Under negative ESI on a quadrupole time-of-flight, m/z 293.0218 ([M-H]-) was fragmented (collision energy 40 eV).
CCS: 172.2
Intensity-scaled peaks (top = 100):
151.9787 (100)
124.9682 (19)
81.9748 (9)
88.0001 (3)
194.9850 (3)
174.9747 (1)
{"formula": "C10H9F3N2O3S", "fragments": "151.9787 C4HF3NS-; 81.9748 C3NS-", "rdbe": "6", "smiles": "O=C(NCC1(C(=O)O)CC1)c1ncsc1C(F)(F)F"}
